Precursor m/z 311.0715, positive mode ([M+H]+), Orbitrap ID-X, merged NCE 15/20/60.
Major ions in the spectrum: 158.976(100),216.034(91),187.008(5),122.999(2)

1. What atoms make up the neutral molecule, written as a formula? C15H16Cl2N2O
2. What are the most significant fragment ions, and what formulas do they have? 216.034 C10H12Cl2N+; 187.008 C9H9Cl2+; 158.976 C7H5Cl2+
3. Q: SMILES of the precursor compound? CC(CNCc1ccc(Cl)c(Cl)c1)Oc1ccccn1
